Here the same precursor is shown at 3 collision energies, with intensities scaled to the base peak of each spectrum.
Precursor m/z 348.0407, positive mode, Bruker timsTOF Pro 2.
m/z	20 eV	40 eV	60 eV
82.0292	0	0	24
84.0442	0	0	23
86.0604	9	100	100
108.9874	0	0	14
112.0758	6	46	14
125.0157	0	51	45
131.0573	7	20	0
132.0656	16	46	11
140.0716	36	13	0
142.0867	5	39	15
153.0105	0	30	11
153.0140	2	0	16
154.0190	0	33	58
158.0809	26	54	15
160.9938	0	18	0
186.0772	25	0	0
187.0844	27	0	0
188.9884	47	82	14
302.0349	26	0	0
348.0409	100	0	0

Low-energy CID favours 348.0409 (C14H16Cl2NO5+), whereas high-energy CID favours 86.0604 (C4H8NO+).
- What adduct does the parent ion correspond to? [M+H]+
- Annotated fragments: 302.0349 C13H14Cl2NO3+, 188.9884 C8H7Cl2O+, 187.0844 C8H13NO4+, 186.0772 C8H12NO4+, 160.9938 C7H7Cl2+, 158.0809 C7H12NO3+, 153.0105 C8H6ClO+, 142.0867 C7H12NO2+
- What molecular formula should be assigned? C14H15Cl2NO5
- Best-matching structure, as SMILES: CC(Oc1cccc(Cl)c1Cl)C(=O)N1CCOC(C(=O)O)C1
